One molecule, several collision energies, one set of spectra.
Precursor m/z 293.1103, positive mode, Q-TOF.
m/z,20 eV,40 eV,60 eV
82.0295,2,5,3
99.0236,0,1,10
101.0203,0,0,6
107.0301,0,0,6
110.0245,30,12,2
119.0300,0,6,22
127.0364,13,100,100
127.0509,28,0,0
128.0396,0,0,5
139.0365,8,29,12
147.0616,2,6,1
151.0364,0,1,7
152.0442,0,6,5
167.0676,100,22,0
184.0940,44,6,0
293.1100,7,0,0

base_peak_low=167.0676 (C10H9F2+); base_peak_high=127.0364 (C7H5F2+)
{"adduct": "[M+H]+", "formula": "C15H14F2N2O2", "smiles": "O=C(Cc1ccon1)NCC1(c2ccc(F)cc2F)CC1"}
